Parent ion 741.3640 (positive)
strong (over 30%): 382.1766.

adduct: [2M+Na]+
neutral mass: 359.1870
formula: C17H22FN7O
instrument: Bruker timsTOF Pro 2
collision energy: 40 eV
ccs: 259.8
